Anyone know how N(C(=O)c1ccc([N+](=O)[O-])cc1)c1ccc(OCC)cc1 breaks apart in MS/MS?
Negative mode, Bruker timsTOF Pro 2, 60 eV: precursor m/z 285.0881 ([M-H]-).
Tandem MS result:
m/z:134.025, i:999
m/z:78.036, i:642
m/z:106.031, i:478
m/z:198.055, i:21
m/z:122.026, i:21
Ion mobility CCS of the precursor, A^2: 169.2
